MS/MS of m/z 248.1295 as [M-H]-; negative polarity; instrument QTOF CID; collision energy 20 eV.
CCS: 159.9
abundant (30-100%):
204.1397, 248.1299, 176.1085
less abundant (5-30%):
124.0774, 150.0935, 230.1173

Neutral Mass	249.1365
Precursor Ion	C14H18NO3-
Neutral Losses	H2O (water) to 230.1173; CO2 (carbon dioxide) to 204.1397
Formula	C14H19NO3
Smiles	CC1(C(=O)NC2CC2C2CC2C(=O)O)CC=CC1
